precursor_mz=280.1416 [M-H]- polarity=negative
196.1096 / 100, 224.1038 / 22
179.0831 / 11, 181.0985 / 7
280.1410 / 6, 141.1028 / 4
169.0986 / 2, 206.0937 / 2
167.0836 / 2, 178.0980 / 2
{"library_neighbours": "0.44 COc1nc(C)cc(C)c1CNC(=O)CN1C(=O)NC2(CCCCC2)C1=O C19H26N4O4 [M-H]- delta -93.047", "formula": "C12H19N5O3", "precursor_ion": "C12H18N5O3-", "fragments": "181.0985 C9H13N2O2-, 141.1028 C7H13N2O-", "groups": "amide", "smiles": "Cn1cnn(CC(=O)NC2(C(N)=O)CCCCC2)c1=O", "name": "1-[2-(4-methyl-5-oxo-4,5-dihydro-1H-1,2,4-triazol-1-yl)acetamido]cyclohexane-1-carboxamide", "instrument": "Bruker timsTOF Pro 2", "collision_energy": "20 eV", "ccs": "163.4"}
